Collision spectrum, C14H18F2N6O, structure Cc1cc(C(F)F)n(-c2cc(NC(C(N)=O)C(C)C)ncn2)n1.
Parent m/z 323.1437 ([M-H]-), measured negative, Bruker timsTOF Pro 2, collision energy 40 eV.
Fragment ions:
Big peaks:
265.0666 [C10H7F2N6O-] 222.0603 [C9H6F2N5-] 240.1271
Mid-size peaks:
185.0711 131.0426 [C5H5F2N2-] 197.0731 184.0642 196.0636 280.0899 [C11H10F2N6O-] 225.1022 170.0467 [C8H4N5-] 216.0690 [C10H7FN5-] 182.0512 202.0533 [C9H5FN5-] 224.0873 161.0264
